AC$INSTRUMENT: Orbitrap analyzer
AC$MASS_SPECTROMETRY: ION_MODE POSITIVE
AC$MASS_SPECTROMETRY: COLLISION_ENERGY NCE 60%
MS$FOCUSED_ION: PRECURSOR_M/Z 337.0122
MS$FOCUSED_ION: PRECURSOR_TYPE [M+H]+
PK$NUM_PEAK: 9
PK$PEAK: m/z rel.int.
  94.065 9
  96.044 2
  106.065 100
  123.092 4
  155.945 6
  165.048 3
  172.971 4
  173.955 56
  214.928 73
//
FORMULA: C13H13BrN4S
SMILES: SC(=NCCc1ccccn1)Nc1ccc(Br)cn1
